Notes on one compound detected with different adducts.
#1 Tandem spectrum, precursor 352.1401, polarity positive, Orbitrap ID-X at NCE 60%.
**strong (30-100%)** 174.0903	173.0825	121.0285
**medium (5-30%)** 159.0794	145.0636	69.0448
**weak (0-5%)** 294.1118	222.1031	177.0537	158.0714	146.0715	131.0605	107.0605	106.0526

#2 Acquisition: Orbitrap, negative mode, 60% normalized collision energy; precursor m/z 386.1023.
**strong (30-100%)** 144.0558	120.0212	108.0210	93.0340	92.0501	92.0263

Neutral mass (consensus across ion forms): 351.1328 from 352.1401 as [M+H]+; 351.1329 from 386.1023 as [M+Cl]-
Formula: C18H17N5O3
Fragments: from the [M+Cl]- precursor, 93.0340 C6H5O-; 92.0501 C6H6N-
Smiles: NC(=O)COc1ccc(C(=O)NCc2ccnc(-n3ccnc3)c2)cc1
